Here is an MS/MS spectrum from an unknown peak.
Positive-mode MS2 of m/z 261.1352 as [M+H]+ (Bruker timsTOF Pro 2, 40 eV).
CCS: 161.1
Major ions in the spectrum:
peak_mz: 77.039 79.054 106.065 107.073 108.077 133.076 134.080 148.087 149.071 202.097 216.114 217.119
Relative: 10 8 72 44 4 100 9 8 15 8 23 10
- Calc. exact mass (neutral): 260.1273
- Label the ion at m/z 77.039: C6H5+
- Empirical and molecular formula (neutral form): C13H16N4O2
- Key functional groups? amide; pyridine
- Please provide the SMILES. Cc1ccc(Cc2noc(C(C)(C)C(N)=O)n2)cn1
